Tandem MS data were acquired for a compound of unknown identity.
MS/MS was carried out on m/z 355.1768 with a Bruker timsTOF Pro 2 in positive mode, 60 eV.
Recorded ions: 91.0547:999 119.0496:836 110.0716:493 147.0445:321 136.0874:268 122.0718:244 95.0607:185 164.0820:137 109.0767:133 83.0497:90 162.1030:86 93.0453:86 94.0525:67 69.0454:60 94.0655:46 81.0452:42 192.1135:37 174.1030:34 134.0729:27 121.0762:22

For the [M+H]+ case the neutral comes to 355.1768 - 1.0073 = 354.1695 Da.
54 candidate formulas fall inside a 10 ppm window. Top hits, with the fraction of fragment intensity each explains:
C19H22N4O3 +0.9 ppm, 100%
C12H22N10OS -1.0 ppm, 100%
C16H23FN4O4 -2.3 ppm, 100%
C14H23ClN8O +3.4 ppm, 100%
C17H27N2O4P -3.7 ppm, 100%
Result: C19H22N4O3 (+0.9 ppm, RDBE 11). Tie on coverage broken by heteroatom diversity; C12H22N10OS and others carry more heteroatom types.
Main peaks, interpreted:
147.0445 C9H7O2+, loss of C10H16N4O
136.0874 C7H10N3+, loss of C12H13NO3
119.0496 C8H7O+, loss of C11H16N4O2
110.0716 C5H8N3+, loss of C14H15NO3
91.0547 C7H7+, loss of C12H16N4O3; benzyl/tropylium
Bond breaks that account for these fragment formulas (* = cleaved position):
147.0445 *C(=O)c1ccc2c(c1)COC2
136.0874 *CC(*)Nc1ccnc(C)n1
119.0496 *c1ccc2c(c1)COC2
110.0716 *Nc1ccnc(C)n1
The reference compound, Cc1nccc(NC2COCCC2NC(=O)c2ccc3c(c2)COC3)n1, has the formula C19H22N4O3.
